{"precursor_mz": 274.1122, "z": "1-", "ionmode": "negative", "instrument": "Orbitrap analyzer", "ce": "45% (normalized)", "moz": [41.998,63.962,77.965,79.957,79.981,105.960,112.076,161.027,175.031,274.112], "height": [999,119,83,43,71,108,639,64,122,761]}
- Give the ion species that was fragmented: [M-H]-
- What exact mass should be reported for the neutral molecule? 275.1191
- What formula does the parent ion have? C12H20NO4S-
- Write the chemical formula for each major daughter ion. 175.031 C6H9NO3S-, 161.027 C6H9O3S-, 112.076 C6H10NO-, 105.960 CNO3S-, 79.981 H2NO2S-, 77.965 NO2S-, 63.962 O2S-, 41.998 CNO-
- formula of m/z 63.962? O2S-
- From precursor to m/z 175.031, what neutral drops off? C6H11O
- Key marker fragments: 41.998 = cyanate
- Suggest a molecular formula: C12H21NO4S
- rdbe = 3
- Substructures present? amide, sulfonamide
- Output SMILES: C(=O)(NS(=O)(=O)CC1CCCCO1)C1CCCC1
